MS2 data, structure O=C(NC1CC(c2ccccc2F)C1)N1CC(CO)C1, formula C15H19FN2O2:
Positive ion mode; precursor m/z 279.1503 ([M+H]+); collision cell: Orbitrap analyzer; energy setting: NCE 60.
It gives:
149.0759  0.14
147.0602  0.08
134.0524  0.14
129.0696  0.10
128.0617  0.06
109.0445  1.00
88.0754  0.12
41.0385  0.06
